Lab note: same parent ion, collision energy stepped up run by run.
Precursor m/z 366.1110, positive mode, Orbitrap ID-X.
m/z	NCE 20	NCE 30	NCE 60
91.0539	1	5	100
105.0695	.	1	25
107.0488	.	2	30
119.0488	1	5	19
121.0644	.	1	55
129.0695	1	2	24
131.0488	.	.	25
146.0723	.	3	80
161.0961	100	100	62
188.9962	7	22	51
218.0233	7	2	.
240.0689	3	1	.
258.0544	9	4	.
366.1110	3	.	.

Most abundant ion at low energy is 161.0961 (C11H13O+); at high energy it is 91.0539 (C7H7+).
Question: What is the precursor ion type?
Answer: [M+H]+
Question: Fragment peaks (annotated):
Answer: 188.9962 C5H5N2O4S+; 161.0961 C11H13O+; 131.0488 C9H7O+; 129.0695 C10H9+; 121.0644 C8H9O+; 119.0488 C8H7O+; 107.0488 C7H7O+; 105.0695 C8H9+
Question: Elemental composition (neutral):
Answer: C16H19N3O5S
Question: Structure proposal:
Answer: COc1cccc(C2CCCN2S(=O)(=O)c2cnn(CC(=O)O)c2)c1
